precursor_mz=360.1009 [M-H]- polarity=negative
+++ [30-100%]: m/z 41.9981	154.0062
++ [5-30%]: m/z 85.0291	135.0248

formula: C19H20ClNO4
rdbe: 10
class: Phenoxyacetic acid derivatives
smiles: CC(C)(Oc1ccc(CCNC(=O)c2ccc(Cl)cc2)cc1)C(=O)O
name: bezafibrate
instrument: Orbitrap ID-X
collision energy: 60% (normalized)
